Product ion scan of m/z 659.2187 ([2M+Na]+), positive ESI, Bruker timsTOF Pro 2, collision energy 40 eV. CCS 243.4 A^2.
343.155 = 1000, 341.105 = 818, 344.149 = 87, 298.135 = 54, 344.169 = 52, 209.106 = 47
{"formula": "C15H18N4O2S", "name": "5-[3-(4-methyl-1H-pyrazol-1-yl)piperidine-1-carbonyl]thiophene-2-carboxamide", "smiles": "Cc1cnn(C2CCCN(C(=O)c3ccc(C(N)=O)s3)C2)c1"}
